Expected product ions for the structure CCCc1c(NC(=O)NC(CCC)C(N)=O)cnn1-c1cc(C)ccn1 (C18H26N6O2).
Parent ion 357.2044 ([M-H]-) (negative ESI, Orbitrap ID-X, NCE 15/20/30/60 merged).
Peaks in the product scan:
41.998 | 29,
98.012 | 3,
115.087 | 13,
141.066 | 100,
215.130 | 4,
357.204 | 7
